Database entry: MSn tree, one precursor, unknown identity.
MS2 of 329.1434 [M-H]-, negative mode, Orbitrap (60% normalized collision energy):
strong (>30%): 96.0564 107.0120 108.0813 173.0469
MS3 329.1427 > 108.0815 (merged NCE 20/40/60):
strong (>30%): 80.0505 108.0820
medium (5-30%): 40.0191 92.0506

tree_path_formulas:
C14H19F2N4O3- -(C7H9F2N3O3)-> C7H10N-
Question: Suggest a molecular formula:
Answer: C14H20F2N4O3
Question: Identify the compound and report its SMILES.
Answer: C1C(C2CCCO2)OCCN1C(=O)Nc1cnn(C)c1C(F)F
